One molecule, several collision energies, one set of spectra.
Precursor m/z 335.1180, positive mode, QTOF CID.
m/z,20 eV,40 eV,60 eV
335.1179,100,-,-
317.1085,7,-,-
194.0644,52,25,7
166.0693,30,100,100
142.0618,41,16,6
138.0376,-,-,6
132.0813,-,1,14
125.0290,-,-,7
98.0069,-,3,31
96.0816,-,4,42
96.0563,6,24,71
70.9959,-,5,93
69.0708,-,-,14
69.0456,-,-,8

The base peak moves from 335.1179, C15H19N4O3S+, at the lowest energy to 166.0693, C9H12NS+, at the highest.
1. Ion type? [M+H]+
2. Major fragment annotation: 194.0644 C10H12NOS+, 166.0693 C9H12NS+, 142.0618 C5H8N3O2+, 98.0069 C4H4NS+, 96.0563 C4H6N3+, 69.0708 C5H9+
3. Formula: C15H18N4O3S
4. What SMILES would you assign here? O=C(O)Cn1ccc(NC(=O)Cc2csc(C3CCCC3)n2)n1
